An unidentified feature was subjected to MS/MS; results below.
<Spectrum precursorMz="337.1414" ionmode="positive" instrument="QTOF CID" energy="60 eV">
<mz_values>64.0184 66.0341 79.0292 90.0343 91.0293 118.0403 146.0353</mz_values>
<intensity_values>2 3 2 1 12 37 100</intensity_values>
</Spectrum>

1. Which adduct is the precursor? [M+H]+
2. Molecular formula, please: C17H16N6O2
3. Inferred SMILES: COCCn1ncc2ccc(NC(=O)c3cnn4cccnc34)cc21
